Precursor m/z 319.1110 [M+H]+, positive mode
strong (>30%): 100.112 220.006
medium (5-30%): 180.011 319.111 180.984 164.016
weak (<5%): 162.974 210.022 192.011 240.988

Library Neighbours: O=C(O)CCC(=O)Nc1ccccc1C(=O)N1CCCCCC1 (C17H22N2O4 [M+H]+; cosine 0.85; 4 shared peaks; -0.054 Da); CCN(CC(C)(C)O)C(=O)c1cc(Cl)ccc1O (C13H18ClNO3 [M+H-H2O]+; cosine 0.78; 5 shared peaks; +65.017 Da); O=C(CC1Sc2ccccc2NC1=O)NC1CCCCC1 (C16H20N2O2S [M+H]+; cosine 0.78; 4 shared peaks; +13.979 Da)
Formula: C16H18N2O3S
Fragments: 220.006 C10H6NO3S+; 180.011 C8H6NO2S+; 164.016 C8H6NOS+; 100.112 C6H14N+
Smiles: CC1CCCCN1C(=O)Cn1c(=O)sc2ccccc2c1=O
Instrument: Orbitrap ID-X
Collision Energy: NCE 20
